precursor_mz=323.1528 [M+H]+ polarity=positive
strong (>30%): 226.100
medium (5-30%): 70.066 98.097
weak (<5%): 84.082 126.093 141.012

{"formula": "C17H23ClN2O2", "precursor_ion": "C17H24ClN2O2+", "groups": "amide, secondary amine, benzene ring, piperidine, pyrrolidine, aryl chloride", "name": "3-[(2-chlorophenoxy)methyl]-1-(pyrrolidine-2-carbonyl)piperidine", "smiles": "O=C(C1CCCN1)N1CCCC(COc2ccccc2Cl)C1", "instrument": "Bruker timsTOF Pro 2", "collision_energy": "40 eV", "ccs": "170.1"}
